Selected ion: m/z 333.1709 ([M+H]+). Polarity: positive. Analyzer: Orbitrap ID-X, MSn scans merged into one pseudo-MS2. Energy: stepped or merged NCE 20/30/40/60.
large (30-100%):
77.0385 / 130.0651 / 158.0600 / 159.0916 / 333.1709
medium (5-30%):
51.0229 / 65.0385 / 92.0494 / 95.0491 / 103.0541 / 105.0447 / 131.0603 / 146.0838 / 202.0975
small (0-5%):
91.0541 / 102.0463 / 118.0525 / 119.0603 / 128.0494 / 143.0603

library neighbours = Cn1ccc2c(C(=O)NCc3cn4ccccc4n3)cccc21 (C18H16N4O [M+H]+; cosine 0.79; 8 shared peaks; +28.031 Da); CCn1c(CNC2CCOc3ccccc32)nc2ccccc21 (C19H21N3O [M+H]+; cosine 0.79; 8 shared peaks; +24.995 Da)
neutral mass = 332.1637
formula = C20H20N4O
diagnostic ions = 130.0651 = indolylmethyl (quinolinium), 77.0385 = phenyl
smiles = Cn1cc(C(=O)NCCc2nc3ccccc3n2C)c2ccccc21
